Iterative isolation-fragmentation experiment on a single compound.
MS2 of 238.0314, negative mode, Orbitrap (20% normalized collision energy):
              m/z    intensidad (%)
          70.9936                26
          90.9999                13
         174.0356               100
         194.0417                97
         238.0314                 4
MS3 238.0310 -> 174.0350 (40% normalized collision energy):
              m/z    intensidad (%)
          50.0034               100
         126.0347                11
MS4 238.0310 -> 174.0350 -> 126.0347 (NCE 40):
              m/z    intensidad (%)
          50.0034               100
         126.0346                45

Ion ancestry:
C11H6F2NO3- -(CHFO2)-> C10H5FNO- -(CHFO)-> C9H4N-
adduct: [M-H]-
formula: C11H7F2NO3
smiles: C(F)(F)c1nc(-c2ccccc2)oc1C(=O)O
